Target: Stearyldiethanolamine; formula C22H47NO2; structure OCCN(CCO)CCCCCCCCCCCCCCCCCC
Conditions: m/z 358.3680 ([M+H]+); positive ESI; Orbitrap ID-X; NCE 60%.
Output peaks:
106.0861; 26
102.0912; 20
88.0755; 87
71.0854; 19
70.0650; 100
57.0698; 66
45.0334; 9
44.0494; 26
43.0542; 15
42.0339; 11
41.0385; 16
